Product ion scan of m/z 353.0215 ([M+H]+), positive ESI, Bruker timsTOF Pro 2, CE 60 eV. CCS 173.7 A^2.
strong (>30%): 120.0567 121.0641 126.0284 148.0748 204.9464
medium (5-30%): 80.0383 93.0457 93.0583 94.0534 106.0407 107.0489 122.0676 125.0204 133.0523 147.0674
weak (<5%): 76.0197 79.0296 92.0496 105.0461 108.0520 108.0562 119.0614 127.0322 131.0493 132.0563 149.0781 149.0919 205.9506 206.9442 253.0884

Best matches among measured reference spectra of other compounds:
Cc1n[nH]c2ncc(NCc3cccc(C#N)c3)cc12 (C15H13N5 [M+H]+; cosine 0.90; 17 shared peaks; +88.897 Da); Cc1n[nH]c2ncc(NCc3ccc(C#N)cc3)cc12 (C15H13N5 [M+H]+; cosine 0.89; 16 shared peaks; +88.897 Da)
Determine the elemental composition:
C14H11BrF2N4
Fragmentation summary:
148.0748 C7H8N4+, 126.0284 C7H4F2+, 120.0567 C6H6N3+
Any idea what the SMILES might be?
Cc1n[nH]c2ncc(NCc3ccc(Br)c(F)c3F)cc12
Annotated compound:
N-[(4-bromo-2,3-difluorophenyl)methyl]-3-methyl-1H-pyrazolo[3,4-b]pyridin-5-amine
